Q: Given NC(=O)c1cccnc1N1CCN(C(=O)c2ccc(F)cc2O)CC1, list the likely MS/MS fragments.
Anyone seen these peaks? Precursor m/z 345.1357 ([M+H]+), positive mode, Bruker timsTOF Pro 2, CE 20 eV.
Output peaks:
139.0194|9
164.0825|2
172.0875|4
190.0979|90
207.1244|100
328.1097|29
345.1364|43
Ion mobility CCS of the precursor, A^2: 181.9
